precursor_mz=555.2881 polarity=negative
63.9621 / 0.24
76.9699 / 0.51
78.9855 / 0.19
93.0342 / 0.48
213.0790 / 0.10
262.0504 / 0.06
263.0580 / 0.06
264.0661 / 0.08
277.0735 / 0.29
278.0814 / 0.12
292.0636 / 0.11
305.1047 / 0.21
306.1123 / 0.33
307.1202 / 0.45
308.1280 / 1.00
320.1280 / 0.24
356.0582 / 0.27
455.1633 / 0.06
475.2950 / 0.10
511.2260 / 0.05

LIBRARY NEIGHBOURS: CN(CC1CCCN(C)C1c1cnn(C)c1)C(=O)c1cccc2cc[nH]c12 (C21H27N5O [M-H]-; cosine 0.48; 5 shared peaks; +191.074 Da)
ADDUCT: [M-H]-
CANDIDATE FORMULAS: C27H45F5N2S2 (+1.7 ppm), C31H44N2O5S (-3.1 ppm), C30H50FO2PS2 (-3.6 ppm); 142 CHNOPSFCl formulas within 5 ppm
FORMULA: C31H44N2O5S
FRAGMENTS: 308.1280 C19H18NO3-; 93.0342 C6H5O-; 76.9699 CHO2S-
CLASS: Carbonyl compounds
SMILES: CCCCc1oc2ccc(NS(C)(=O)=O)cc2c1C(=O)c1ccc(OCCCN(CCCC)CCCC)cc1
NAME: Dronedarone
INSTRUMENT: Orbitrap ID-X
COLLISION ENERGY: NCE 60%
